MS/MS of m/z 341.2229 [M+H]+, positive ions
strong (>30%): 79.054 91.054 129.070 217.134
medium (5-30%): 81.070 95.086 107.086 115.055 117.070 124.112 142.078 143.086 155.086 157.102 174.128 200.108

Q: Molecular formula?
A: C21H28N2O2
Q: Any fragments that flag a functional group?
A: 91.054 = benzyl/tropylium
Q: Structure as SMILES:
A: O=C(NC1CCOC12CCCC2)N1CC2CC(c3ccccc3)C2C1
Q: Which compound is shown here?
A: rac-(1R,5S,6R)-N-{1-oxaspiro[4.4]nonan-4-yl}-6-phenyl-3-azabicyclo[3.2.0]heptane-3-carboxamide
Q: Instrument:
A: Bruker timsTOF Pro 2
Q: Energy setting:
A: 40 eV
Q: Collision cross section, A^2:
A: 189.5
